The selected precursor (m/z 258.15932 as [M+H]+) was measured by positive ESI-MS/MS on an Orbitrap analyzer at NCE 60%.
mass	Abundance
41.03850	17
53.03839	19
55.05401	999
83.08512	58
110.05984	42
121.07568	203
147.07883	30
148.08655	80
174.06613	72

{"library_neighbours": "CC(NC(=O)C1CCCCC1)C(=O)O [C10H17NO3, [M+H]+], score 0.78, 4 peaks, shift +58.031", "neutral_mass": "257.1528", "formula": "C15H19N3O", "smiles": "c1cc(C)c2ncc(NC(=O)C(C)C3CCC3)n2c1"}
